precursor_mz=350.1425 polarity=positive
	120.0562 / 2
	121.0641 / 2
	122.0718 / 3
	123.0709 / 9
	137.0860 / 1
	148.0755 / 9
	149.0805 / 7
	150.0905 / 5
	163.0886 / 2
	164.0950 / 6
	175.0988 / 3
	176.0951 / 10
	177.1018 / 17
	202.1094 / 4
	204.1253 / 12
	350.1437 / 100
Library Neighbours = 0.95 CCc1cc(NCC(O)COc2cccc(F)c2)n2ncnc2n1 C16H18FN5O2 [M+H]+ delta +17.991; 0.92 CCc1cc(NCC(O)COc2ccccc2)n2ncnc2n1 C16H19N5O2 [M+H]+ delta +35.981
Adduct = [M+H]+
Candidate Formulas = C16H17F2N5O2 (+0.6 ppm), C9H25FN5O4PS (+1.0 ppm), C11H15F4N9 (-9.8 ppm); 64 CHNOPSFCl formulas within 10 ppm
Formula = C16H17F2N5O2
Fragments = 149.0805 C7H9N4+
Smiles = CCc1cc(NCC(O)COc2ccc(F)c(F)c2)n2ncnc2n1
Instrument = Bruker timsTOF Pro 2
Collision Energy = 20/40/60 eV combined
Ccs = 178.9
